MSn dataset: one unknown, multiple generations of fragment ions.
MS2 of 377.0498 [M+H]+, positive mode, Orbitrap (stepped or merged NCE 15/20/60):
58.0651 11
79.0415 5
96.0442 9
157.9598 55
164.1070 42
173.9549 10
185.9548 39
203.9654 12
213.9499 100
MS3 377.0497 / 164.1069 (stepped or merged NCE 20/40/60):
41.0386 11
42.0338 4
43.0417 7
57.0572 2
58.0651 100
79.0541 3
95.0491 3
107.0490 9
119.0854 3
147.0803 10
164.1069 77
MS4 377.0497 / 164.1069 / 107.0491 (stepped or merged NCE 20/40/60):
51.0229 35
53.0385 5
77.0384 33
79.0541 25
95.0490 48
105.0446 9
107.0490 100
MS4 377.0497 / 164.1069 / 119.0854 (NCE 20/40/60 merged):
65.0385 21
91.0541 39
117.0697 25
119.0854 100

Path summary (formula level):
C17H18BrN2O3+, minus C7H4BrNO2 gives C10H14NO+, minus C3H7N gives C7H7O+
C17H18BrN2O3+, minus C7H4BrNO2 gives C10H14NO+, minus CH3NO gives C9H11+
Formula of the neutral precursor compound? C17H17BrN2O3. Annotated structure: CC1CN(C(=O)Cn2cc(Br)ccc2=O)Cc2ccccc2O1.
